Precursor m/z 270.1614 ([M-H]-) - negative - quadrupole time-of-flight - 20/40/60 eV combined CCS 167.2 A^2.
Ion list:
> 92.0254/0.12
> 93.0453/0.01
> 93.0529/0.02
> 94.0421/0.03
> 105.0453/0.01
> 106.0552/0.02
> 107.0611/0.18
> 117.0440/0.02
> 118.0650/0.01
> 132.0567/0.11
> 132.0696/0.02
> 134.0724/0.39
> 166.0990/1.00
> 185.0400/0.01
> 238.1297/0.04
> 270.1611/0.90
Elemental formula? C16H21N3O
Structure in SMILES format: COC1CC(c2ncc[nH]2)N(CCc2ccccc2)C1
